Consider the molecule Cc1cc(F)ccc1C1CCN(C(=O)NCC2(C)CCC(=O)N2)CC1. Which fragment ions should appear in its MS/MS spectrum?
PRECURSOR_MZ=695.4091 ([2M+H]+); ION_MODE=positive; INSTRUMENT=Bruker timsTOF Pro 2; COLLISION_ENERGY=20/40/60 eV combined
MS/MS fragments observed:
{"peaks": {"112.0762": [2, "C6H10NO+"],"155.0818": [22, "C7H11N2O2+"],"177.1077": [8, "C12H14F+"],"220.1135": [35, "C13H15FNO+"],"348.2087": [100, "C19H27FN3O2+"],"695.4091": 2}}
CCS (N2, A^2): 265.8
